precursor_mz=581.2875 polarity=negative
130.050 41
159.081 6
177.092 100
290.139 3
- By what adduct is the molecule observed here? [2M-H]-
- Empirical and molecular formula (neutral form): C16H21NO4
- Name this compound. 4-(3-methyl-3-phenylbutanoyl)morpholine-3-carboxylic acid
- Identify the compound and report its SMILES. C(=O)(O)C1COCCN1C(=O)CC(C)(C)c1ccccc1
- Which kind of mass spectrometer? Bruker timsTOF Pro 2
- CE: 60 eV
- Collision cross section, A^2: 236.5
